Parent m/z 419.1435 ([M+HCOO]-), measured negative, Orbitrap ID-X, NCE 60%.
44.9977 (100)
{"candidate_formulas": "C17H21F3N2O4 (-0.1 ppm), C12H27N2O9P (-0.3 ppm), C16H32Cl2O3S (+1.0 ppm), C13H20F2N8OS (+1.1 ppm), C25H23ClO (+4.2 ppm); 54 CHNOPSFCl formulas within 5 ppm", "formula": "C17H21F3N2O4", "precursor_ion": "C18H22F3N2O6-", "groups": "amide; alcohol; benzene ring; pyrrolidine; trifluoromethyl", "smiles": "CC(=O)N1CC(O)CC1C(=O)N(C)Cc1ccc(OCC(F)(F)F)cc1"}
